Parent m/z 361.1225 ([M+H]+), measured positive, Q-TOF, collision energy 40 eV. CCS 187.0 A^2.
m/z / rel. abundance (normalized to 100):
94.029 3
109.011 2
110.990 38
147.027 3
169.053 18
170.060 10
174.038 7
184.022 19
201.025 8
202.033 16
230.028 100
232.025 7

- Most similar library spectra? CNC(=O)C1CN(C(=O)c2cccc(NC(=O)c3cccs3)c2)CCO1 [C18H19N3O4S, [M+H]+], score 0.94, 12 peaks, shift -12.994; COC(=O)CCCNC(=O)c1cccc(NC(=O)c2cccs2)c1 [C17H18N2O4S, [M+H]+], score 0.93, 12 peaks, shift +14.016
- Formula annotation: C18H20N2O4S
- Proposed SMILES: COCC1CN(C(=O)c2cccc(NC(=O)c3cccs3)c2)CCO1
- What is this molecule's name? N-{3-[2-(methoxymethyl)morpholine-4-carbonyl]phenyl}thiophene-2-carboxamide
